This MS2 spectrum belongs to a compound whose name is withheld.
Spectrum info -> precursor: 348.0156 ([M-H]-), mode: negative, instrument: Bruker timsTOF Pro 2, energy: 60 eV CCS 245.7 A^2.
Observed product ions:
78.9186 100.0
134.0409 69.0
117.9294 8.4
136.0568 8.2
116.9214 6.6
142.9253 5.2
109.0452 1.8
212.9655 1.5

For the [M-H]- case the neutral comes to 348.0156 + 1.0073 = 349.0229 Da.
Elemental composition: C15H13BrFN3O, +0.8 ppm, RDBE 10.
Here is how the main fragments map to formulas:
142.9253 C3BrN2-, loss of C12H12FNO
136.0568 C8H7FN-, loss of C7H5BrN2O
134.0409 C8H5FN-, loss of C7H7BrN2O
78.9186 Br-, loss of C15H12FN3O; bromide
Cleaved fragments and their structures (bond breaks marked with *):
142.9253 *c1n[nH]c(*)c1Br
136.0568 *N1CCc2ccc(F)cc21
134.0409 *N1CCc2ccc(F)cc21
Confirmed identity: 1-(4-bromo-3-cyclopropyl-1H-pyrazole-5-carbonyl)-6-fluoro-2,3-dihydro-1H-indole, C15H13BrFN3O, C1CN(C(=O)c2[nH]nc(C3CC3)c2Br)c2cc(F)ccc21
